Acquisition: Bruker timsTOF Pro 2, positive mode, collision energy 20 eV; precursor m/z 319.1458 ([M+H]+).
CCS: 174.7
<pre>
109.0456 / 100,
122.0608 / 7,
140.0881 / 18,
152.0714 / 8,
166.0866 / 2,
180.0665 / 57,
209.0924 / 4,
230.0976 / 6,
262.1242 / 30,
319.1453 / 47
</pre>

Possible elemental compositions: C17H19FN2O3 (+1.7 ppm), C15H21F3N2S (+2.4 ppm), C12H23ClN6S (-2.6 ppm), C12H22N4O4S (+7.4 ppm); 45 CHNOPSFCl formulas within 10 ppm
Predicted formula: C17H19FN2O3
Structure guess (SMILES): c1(CN(C)C(=O)c2[nH]c(C)c(C(=O)OC)c2C)ccc(F)cc1
